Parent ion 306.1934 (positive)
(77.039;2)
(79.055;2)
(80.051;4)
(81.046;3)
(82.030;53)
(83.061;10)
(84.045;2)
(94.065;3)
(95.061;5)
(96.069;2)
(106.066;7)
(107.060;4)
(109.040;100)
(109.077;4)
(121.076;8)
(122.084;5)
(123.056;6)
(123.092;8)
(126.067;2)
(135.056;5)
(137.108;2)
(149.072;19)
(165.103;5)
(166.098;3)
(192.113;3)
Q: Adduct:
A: [M+H]+
Q: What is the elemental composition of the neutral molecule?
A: C15H23N5O2
Q: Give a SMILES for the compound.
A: Cc1nc(C(C)(C)NC(=O)c2cn(C)nc2C(C)(C)C)no1
Q: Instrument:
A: Bruker timsTOF Pro 2
Q: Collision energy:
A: 60 eV
Q: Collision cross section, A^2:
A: 181.4
